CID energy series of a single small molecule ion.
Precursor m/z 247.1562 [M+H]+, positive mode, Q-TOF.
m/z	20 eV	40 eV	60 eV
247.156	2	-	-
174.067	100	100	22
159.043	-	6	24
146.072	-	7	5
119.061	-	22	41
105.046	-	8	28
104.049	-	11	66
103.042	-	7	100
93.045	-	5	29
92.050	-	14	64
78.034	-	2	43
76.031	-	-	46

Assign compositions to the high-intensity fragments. 174.067 C9H8N3O+, 159.043 C8H5N3O+, 93.045 C5H5N2+
Composition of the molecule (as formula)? C13H18N4O
Name: N-(butan-2-yl)-1-methyl-5-(1H-pyrrol-1-yl)-1H-pyrazole-4-carboxamide
Elucidated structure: n1(-c2c(C(=O)NC(C)CC)cnn2C)cccc1
